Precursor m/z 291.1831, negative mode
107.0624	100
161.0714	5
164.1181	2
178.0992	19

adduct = [M-H]-
candidate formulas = C15H24N4O2 (+1.5 ppm), C14H29ClN2O2 (-4.7 ppm), C12H28N4O2S (-10.0 ppm); 11 CHNOPSFCl formulas within 10 ppm
formula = C15H24N4O2
smiles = Cc1ccc(NC(=O)CCNC(=O)NC(C)C(C)C)nc1
instrument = Bruker timsTOF Pro 2
collision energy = 40 eV
ccs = 173.6
